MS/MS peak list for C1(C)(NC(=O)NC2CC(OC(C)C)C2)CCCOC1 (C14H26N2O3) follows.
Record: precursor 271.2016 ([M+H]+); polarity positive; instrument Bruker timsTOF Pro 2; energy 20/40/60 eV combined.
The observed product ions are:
[70.065, 9] = C4H8N+; [71.049, 7] = C4H7O+; [81.070, 4] = C6H9+; [88.075, 3] = C4H10NO+; [99.081, 67] = C6H11O+; [114.056, 3] = C5H8NO2+; [116.108, 100] = C6H14NO+; [130.123, 50] = C7H16NO+; [271.202, 16] = C14H27N2O3+
Ion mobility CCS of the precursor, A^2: 165.0
